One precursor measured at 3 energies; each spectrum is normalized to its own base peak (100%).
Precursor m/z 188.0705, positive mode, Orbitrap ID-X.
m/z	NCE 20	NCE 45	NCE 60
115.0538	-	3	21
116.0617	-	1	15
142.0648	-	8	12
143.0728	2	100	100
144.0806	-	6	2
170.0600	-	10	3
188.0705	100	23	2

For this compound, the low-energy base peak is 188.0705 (C11H10NO2+) and the high-energy base peak is 143.0728 (C10H9N+).
adduct	[M+H]+
fragments	170.0600 C11H8NO+, 143.0728 C10H9N+, 142.0648 C10H8N+
formula	C11H9NO2
smiles	c1ncc2ccccc2c1CC(=O)O
name	2-(isoquinolin-4-yl)acetic acid
